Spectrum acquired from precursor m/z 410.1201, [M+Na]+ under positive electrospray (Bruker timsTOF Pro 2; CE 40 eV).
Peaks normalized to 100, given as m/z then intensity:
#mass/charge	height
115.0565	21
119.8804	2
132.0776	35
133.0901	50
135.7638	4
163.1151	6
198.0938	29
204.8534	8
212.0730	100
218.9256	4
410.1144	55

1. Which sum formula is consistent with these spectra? C21H22FNO3S
2. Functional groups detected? aniline nitrogen, benzene ring, furan, aryl fluoride
3. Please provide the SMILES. Cc1c(CS(C)(=O)=O)cccc1NCc1ccc(-c2cccc(F)c2C)o1
